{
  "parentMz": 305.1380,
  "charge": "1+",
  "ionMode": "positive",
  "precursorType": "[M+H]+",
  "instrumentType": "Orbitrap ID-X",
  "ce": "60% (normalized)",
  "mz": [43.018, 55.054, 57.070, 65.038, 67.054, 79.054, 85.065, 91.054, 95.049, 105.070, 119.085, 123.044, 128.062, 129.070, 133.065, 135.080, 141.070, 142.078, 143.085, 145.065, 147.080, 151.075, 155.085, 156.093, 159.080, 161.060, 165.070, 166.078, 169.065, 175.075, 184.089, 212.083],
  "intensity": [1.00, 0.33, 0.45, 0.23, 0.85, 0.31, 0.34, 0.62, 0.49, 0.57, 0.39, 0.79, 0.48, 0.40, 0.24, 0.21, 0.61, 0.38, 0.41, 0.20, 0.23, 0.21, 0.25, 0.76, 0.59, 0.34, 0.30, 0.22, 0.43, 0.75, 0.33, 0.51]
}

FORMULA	C17H20O5
GROUPS	ester, ketone, furan, epoxide
SMILES	CC(=O)OC1c2c(C)coc2C(=O)C23OC2CCC(C)C13C
MAIN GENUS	Euryops
